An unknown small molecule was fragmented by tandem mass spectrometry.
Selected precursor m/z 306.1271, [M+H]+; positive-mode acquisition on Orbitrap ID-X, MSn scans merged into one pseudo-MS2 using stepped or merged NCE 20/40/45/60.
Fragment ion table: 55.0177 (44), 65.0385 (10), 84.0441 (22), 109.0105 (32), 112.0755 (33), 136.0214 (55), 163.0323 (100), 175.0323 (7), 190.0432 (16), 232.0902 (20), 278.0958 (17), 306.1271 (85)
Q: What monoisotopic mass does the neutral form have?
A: 305.1198
Q: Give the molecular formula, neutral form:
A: C15H19N3O2S
Q: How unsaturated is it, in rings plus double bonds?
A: 8
Q: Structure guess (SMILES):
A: C(CNC(=O)C1CN(c2nc3ccccc3s2)C1)COC
